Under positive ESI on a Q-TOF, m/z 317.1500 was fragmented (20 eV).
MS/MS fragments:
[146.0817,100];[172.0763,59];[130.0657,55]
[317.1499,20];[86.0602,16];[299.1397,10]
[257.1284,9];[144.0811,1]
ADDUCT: [M+H]+
FORMULA: C17H20N2O4
FRAGMENTS: 299.1397 C17H19N2O3+; 257.1284 C15H17N2O2+; 172.0763 C11H10NO+; 146.0817 C6H12NO3+; 130.0657 C9H8N+; 86.0602 C4H8NO+
NEUTRAL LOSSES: H2O (water) to 299.1397; C2H4O2 (acetic acid) to 257.1284
SMILES: O=C(O)CC1COCCN1C(=O)CCc1ccc2[nH]ccc2c1
NAME: 2-{4-[3-(1H-indol-5-yl)propanoyl]morpholin-3-yl}acetic acid
